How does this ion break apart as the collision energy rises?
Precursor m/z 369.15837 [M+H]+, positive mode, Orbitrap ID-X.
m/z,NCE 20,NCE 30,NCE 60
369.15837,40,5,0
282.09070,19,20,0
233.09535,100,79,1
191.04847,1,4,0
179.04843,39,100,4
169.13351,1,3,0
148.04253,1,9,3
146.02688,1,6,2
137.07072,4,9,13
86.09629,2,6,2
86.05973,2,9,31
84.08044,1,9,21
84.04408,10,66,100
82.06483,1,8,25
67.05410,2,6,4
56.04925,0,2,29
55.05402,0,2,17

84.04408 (C4H6NO+) becomes the base peak at high energy, while 233.09535 (C9H17N2O3S+) holds that role at low energy.
Formula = C16H24N4O4S
Name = 4-[(3-{[(6-cyclopropylpyridazin-3-yl)oxy]methyl}pyrrolidin-1-yl)sulfonyl]morpholine
Smiles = O=S(=O)(N1CCOCC1)N1CCC(COc2ccc(C3CC3)nn2)C1
